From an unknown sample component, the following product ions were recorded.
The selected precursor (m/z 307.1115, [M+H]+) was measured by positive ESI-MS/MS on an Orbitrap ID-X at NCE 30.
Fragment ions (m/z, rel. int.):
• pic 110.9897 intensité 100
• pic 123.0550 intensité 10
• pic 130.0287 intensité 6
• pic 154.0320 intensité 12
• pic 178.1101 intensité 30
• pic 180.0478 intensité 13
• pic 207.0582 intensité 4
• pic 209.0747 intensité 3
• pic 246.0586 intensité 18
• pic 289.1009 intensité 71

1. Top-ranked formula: C15H18N2O3S
2. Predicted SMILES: O=C(c1cccs1)N1CCN(CC(O)c2ccco2)CC1
